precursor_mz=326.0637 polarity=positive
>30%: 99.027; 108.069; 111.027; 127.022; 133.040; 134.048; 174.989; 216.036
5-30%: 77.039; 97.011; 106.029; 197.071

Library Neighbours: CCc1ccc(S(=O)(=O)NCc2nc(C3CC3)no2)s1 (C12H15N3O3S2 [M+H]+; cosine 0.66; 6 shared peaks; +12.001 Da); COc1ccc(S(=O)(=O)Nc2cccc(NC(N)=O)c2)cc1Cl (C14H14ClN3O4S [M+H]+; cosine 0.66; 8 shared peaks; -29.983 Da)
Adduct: [M+H]+
Formula: C13H15N3O3S2
Smiles: CCc1ccc(S(=O)(=O)Nc2cccc(NC(N)=O)c2)s1
Instrument: Bruker timsTOF Pro 2
Collision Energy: 40 eV
Ccs: 177.7
